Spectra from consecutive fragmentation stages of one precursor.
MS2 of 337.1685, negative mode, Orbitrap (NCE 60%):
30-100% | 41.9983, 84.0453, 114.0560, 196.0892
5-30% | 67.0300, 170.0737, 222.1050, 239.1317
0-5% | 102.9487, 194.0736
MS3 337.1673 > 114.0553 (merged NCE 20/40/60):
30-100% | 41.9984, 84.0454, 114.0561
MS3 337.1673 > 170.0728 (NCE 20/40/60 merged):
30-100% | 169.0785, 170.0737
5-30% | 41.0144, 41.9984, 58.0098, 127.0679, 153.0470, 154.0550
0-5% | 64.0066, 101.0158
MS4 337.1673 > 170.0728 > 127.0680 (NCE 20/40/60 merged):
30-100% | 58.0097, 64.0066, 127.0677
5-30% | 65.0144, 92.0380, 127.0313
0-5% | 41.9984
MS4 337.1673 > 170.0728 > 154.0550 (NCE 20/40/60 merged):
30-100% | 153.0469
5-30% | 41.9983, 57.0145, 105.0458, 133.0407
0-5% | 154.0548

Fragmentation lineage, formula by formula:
C16H22FN4O3- -(C11H14FN3O)-> C5H8NO2-
- Adduct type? [M-H]-
- Neutral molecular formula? C16H23FN4O3
- Predicted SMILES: CC(C)c1nc(N2CCN(C(=O)C3CCOC3)CC2)[nH]c(=O)c1F
